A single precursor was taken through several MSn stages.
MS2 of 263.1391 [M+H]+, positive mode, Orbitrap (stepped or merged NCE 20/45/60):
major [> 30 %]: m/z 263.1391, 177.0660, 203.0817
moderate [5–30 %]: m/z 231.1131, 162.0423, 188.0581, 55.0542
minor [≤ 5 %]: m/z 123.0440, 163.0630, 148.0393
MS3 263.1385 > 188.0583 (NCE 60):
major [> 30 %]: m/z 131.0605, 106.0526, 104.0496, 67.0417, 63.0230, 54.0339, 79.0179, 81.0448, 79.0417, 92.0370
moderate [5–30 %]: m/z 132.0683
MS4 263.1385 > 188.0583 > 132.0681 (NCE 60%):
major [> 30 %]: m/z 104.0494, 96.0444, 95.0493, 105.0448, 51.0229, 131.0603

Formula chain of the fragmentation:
C14H19N2O3+ -(C4H11O)-> C10H8N2O2+ -(C2O2)-> C8H8N2+
Formula	C14H18N2O3
Smiles	COc1ccc2oc(N3CCC(OC)CC3)nc2c1
